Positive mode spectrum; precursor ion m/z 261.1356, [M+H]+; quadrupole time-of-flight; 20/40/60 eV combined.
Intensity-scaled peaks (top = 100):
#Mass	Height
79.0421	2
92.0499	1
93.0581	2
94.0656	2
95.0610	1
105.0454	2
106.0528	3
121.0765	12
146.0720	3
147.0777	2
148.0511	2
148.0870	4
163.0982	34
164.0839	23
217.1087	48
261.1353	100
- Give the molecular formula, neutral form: C13H16N4O2
- Structure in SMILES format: CN(C)c1ccnc(-c2noc(C3CC(O)C3)n2)c1
